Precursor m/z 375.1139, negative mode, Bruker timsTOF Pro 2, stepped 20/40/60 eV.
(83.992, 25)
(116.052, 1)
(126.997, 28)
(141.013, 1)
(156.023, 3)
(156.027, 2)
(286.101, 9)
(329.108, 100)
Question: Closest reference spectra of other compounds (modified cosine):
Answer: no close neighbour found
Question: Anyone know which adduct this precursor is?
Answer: [M+HCOO]-
Question: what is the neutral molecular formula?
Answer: C16H18N4O2S
Question: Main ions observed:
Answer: 329.108 C16H17N4O2S-; 286.101 C15H16N3OS-; 126.997 C4H3N2OS-; 83.992 C3H2NS-
Question: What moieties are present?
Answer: amide, urea, benzene ring, thiazole
Question: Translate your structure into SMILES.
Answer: NC(=O)c1csc(CNC(=O)NC2CCCc3ccccc32)n1
